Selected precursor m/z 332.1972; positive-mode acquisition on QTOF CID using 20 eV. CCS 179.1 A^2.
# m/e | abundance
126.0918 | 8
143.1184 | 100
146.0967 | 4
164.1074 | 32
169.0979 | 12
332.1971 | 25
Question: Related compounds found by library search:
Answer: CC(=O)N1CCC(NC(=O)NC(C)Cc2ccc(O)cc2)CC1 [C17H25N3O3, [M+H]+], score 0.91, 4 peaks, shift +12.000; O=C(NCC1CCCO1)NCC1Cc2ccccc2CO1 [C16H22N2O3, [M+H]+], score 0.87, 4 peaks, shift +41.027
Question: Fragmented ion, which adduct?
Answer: [M+H]+
Question: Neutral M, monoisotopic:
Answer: 331.1896
Question: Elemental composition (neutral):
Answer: C18H25N3O3
Question: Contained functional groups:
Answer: lactam, urea, benzene ring
Question: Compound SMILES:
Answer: CN1CCC(CNC(=O)NCC2Cc3ccccc3CO2)CC1=O
